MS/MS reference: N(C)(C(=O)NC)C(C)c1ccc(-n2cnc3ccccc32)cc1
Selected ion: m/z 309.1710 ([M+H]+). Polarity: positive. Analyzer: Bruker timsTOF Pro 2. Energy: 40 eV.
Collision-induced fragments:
M/Z, Int., annotation
222.108, 100, 
252.151, 63, C16H18N3+
221.108, 56, C15H13N2+
237.127, 10, 
195.093, 10, C13H11N2+
194.085, 6, C13H10N2+
119.074, 4, 
236.119, 4, C15H14N3+
